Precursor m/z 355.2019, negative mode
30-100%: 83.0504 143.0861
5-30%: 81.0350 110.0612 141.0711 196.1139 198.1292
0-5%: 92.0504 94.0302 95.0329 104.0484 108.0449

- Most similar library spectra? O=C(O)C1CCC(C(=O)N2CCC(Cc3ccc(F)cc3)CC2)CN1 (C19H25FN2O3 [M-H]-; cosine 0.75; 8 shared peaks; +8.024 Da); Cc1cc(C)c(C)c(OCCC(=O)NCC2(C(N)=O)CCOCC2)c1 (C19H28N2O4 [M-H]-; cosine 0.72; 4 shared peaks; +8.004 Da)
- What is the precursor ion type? [M-H]-
- Possible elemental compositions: C14H25FN8O2 (+2.0 ppm), C21H28N2O3 (-2.3 ppm), C14H33FN4OS2 (+3.4 ppm); 40 CHNOPSFCl formulas within 10 ppm
- Molecular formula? C21H28N2O3
- Structure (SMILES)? O=C(O)C1CCC(C(=O)N2CCC3(CCc4ccccc4C3)CC2)CN1
- Instrument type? Bruker timsTOF Pro 2
- Energy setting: 60 eV
- CCS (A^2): 198.1
